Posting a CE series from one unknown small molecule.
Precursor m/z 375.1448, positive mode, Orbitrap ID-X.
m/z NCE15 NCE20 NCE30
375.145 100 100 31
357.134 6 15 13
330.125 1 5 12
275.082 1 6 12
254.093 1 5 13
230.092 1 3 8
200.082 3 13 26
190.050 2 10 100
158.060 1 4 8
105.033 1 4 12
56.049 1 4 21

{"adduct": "[M+H]+", "fragments": "357.134 C21H17N4O2+, 200.082 C11H10N3O+", "formula": "C21H18N4O3", "smiles": "Cc1c(NC(=O)c2cc(-c3ccccc3)on2)c(=O)n(-c2ccccc2)n1C"}
